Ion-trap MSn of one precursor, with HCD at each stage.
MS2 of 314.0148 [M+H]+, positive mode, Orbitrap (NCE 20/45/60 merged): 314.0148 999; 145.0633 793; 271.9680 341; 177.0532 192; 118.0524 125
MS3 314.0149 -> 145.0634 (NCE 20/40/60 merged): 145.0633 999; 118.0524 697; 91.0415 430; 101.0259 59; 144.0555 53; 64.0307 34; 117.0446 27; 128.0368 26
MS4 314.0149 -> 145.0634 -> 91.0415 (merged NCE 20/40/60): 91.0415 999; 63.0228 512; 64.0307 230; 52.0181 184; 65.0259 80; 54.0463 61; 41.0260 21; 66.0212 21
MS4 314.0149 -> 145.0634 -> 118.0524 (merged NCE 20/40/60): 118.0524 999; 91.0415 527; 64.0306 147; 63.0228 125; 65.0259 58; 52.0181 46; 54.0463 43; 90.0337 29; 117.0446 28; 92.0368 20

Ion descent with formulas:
C11H13IN3+ -(C3H6I)-> C8H7N3+ -(C2H2N2)-> C6H5N+
C11H13IN3+ -(C3H6I)-> C8H7N3+ -(CHN)-> C7H6N2+
FORMULA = C11H12IN3
SMILES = CC(C)Nc1ncnc2ccc(I)cc12
NAME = 6-iodo-N-(propan-2-yl)quinazolin-4-amine
